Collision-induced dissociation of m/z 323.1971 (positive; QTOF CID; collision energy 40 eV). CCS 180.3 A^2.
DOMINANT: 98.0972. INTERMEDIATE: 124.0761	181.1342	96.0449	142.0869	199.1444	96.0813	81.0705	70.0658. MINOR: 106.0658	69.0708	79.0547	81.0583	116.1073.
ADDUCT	[M+H]+
FORMULA	C17H26N2O4
SMILES	COc1ccc(OC(C)CNC(=O)N2CCCC(C)(O)C2)cc1
NAME	3-hydroxy-N-[2-(4-methoxyphenoxy)propyl]-3-methylpiperidine-1-carboxamide
